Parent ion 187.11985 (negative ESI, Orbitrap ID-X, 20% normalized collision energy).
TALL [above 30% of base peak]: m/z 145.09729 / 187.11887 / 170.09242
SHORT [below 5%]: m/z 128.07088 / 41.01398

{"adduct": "[M-H]-", "neutral_mass": "188.1273", "formula": "C7H16N4O2", "precursor_ion": "C7H15N4O2-", "fragments": "170.09242 C7H12N3O2-, 128.07088 C6H10NO2-", "np_class": "Amino acids and Peptides; Small peptides", "smiles": "NC(N)=NCCCCC(N)C(=O)O", "name": "L-Homoarginine", "reported_from": "Lathyrus tingitanus, Lathyrus sativus and others"}
